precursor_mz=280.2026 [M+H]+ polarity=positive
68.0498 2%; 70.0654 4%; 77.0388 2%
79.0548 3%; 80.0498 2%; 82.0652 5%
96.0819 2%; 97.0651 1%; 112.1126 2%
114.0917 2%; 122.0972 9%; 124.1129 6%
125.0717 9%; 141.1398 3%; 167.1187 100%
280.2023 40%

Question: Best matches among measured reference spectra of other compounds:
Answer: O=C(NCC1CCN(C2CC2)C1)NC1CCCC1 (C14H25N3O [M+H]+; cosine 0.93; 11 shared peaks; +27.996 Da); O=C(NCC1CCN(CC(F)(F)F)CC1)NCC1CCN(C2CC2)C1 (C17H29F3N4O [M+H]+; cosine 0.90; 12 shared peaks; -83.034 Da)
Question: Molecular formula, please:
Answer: C15H25N3O2
Question: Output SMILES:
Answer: O=C(NCC1CCN(C2CC2)C1)NC1CC2CCC1O2
Question: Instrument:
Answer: Bruker timsTOF Pro 2
Question: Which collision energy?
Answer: stepped 20/40/60 eV
Question: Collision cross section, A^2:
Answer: 165.5
